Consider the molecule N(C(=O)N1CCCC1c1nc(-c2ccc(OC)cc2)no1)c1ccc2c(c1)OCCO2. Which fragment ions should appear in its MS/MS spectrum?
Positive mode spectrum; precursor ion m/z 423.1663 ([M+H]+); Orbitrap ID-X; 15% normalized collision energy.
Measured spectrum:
- small peaks (below 5%): 345.0370
- mid-size peaks (5-30%): 175.0498 [C9H7N2O2+]	244.1077 [C13H14N3O2+]	275.1029	423.1661 [C22H23N4O5+]
- big peaks (above 30% of base peak): 70.0646 [C4H8N+]	246.1236 [C13H16N3O2+]	247.1075 [C13H15N2O3+]
